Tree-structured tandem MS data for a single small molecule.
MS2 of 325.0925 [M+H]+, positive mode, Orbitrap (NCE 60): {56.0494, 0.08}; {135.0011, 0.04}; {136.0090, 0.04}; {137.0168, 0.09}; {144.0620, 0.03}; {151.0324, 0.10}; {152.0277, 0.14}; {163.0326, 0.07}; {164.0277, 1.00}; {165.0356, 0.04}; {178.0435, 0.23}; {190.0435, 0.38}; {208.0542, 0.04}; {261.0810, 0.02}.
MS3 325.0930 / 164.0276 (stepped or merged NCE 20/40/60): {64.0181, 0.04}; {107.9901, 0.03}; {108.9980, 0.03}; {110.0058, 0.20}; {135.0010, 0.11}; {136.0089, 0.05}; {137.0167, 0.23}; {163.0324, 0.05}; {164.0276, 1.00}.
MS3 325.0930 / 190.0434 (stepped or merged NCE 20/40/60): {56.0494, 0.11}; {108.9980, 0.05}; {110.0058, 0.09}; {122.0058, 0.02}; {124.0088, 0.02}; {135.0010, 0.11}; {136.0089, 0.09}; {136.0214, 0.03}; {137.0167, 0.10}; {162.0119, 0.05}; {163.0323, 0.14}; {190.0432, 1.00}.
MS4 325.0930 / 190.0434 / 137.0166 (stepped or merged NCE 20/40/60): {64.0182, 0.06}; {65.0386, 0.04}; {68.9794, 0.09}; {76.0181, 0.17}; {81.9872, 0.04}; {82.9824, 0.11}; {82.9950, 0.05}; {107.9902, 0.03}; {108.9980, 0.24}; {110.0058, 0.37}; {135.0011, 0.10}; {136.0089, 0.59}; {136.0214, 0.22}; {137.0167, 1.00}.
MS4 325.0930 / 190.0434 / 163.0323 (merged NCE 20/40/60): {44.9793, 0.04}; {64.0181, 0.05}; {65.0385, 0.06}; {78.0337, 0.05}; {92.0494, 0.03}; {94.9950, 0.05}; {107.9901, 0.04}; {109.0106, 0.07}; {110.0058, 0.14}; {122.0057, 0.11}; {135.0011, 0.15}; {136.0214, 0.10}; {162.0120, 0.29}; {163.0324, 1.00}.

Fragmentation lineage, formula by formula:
C14H15F2N4OS+, minus C7H9F2NO gives C7H6N3S+
C14H15F2N4OS+, minus C5H7F2NO gives C9H8N3S+, minus C3H3N gives C6H5N2S+
C14H15F2N4OS+, minus C5H7F2NO gives C9H8N3S+, minus CHN gives C8H7N2S+
- What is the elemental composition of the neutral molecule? C14H14F2N4OS
- What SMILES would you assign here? C1C(C(=O)NC2CN(c3ncnc4ccsc34)C2)CC1(F)F
